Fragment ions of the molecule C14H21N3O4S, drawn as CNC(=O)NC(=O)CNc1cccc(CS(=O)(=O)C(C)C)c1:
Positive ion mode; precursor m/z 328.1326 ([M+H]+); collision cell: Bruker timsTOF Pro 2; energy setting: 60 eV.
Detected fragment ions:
above 30% of base peak at m/z 90.0467 [C7H6+],91.0545 [C7H7+],118.0656 [C8H8N+],119.0735 [C8H9N+].
5-30% at m/z 89.0392 [C7H5+].
below 5% at m/z 106.0656 [C7H8N+],115.0505 [C4H7N2O2+],117.0577 [C8H7N+].
